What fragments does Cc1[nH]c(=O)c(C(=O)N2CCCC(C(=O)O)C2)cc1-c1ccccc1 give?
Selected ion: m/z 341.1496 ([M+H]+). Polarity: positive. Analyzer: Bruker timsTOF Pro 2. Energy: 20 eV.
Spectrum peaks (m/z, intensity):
strong (>30%): 212.0713 [C13H10NO2+] 341.1501 [C19H21N2O4+]
medium (5-30%): 230.0817 [C13H12NO3+] 130.0868 [C6H12NO2+]
weak (<5%): 323.1401 [C19H19N2O3+] 112.0761 [C6H10NO+]
CCS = 179.7
